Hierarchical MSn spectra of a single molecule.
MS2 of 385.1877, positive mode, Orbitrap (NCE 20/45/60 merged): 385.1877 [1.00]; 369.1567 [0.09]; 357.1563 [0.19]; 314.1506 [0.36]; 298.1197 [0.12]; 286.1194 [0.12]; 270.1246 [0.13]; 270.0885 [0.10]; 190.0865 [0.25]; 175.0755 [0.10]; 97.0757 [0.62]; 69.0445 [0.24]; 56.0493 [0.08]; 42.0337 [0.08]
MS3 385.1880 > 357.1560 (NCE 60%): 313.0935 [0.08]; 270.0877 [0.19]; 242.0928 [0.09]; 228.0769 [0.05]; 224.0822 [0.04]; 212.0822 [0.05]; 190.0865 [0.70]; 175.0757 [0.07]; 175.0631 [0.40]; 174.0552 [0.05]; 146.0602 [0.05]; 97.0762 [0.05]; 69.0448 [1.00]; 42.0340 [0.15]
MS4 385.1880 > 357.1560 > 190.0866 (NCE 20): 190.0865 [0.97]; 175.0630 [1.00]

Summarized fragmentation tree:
C20H25N4O4+ -(C2H4)-> C18H21N4O4+
ADDUCT	[M+H]+
FORMULA	C20H24N4O4
NAME	Istradefylline
SMILES	CCn1c(=O)c2c(nc(C=Cc3ccc(OC)c(OC)c3)n2C)n(CC)c1=O
